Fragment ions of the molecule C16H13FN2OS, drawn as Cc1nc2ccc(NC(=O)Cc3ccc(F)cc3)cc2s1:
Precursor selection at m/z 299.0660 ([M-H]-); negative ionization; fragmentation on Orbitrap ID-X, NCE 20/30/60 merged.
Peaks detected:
109.046	61
135.025	8
163.033	9
189.012	16
299.065	100
